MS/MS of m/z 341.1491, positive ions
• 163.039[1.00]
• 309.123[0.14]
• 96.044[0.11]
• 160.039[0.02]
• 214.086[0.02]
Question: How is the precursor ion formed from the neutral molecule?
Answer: [M+H]+
Question: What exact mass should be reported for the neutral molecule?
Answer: 340.1423
Question: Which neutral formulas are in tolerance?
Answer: C7H20F4N8OS (+0.4 ppm), C19H20N2O4 (-1.4 ppm), C13H21N6O3P (+1.6 ppm), C13H29N2O2PS2 (+3.0 ppm), C9H22Cl2N10 (+3.6 ppm); 31 CHNOPSFCl formulas within 5 ppm
Question: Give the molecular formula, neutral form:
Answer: C19H20N2O4
Question: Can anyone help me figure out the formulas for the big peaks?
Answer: 309.123 C18H17N2O3+, 163.039 C9H7O3+, 96.044 C5H6NO+
Question: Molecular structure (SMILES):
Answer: c1(OC2CCN(C(=O)c3ccccc3C(=O)OC)CC2)cccnc1
Question: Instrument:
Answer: Orbitrap ID-X
Question: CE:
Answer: NCE 30
